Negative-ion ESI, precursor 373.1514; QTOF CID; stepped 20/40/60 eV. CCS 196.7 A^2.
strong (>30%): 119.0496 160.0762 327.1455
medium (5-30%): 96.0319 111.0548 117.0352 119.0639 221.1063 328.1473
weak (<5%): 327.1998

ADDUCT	[M+HCOO]-
FORMULA	C17H20N4O3
SMILES	COc1nn(C)cc1CNC(=O)NC(C)c1cc2ccccc2o1
